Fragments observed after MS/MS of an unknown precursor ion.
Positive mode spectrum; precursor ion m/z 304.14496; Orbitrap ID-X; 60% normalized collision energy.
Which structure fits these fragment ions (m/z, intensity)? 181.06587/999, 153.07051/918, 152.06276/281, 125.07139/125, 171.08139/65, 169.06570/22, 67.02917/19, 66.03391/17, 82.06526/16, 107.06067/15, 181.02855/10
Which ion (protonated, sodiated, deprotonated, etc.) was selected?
[M+H]+
So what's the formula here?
C19H17N3O
Assigned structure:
Cc1cc(C)nc(NC(=O)c2ccc(-c3ccccc3)cc2)n1
